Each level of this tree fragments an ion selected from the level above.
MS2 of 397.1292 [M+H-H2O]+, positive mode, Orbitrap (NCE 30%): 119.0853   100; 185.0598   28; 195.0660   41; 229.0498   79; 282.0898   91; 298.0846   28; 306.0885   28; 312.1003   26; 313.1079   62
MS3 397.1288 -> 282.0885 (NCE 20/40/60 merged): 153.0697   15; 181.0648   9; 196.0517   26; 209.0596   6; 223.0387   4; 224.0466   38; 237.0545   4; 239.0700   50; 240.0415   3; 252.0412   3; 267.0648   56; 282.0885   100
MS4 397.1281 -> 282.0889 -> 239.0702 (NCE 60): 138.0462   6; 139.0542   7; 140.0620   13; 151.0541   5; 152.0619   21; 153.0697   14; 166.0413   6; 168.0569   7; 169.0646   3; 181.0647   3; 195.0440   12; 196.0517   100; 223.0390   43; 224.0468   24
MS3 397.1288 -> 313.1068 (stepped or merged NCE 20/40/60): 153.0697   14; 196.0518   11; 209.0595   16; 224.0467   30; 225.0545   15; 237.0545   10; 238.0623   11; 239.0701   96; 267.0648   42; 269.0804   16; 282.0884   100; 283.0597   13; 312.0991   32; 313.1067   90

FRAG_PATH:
C22H21O7+ -(C5H7O3)-> C17H14O4+ -(C2H3O)-> C15H11O3+
C22H21O7+ -(C4H4O2)-> C18H17O5+
Molecular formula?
C22H22O8
Natural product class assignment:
Shikimates and Phenylpropanoids; Lignans
Suggested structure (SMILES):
COc1cc(C2c3cc4c(cc3C(O)C3COC(=O)C23)OCO4)cc(OC)c1OC
Where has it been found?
Sinopodophyllum hexandrum, Podophyllum peltatum, Dysosma pleiantha and others
